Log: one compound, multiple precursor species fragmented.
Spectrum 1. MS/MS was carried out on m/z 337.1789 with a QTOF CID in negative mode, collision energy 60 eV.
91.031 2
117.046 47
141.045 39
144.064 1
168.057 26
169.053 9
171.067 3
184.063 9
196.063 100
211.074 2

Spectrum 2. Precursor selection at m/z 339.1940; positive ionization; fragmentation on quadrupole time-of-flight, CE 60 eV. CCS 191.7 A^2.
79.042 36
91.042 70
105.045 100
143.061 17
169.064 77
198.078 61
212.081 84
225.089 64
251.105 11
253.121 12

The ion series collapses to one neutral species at 338.1862 from 337.1789 as [M-H]-; 338.1867 from 339.1940 as [M+H]+.
{"formula": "C18H22N6O", "fragments": "from the [M+H]+ precursor, 253.121 C13H13N6+, 251.105 C13H11N6+, 225.089 C11H9N6+, 198.078 C10H8N5+, 79.042 C5H5N+", "smiles": "CC1(C)CCCC(CNc2ccc3nnc(-c4ccncc4)n3n2)O1"}
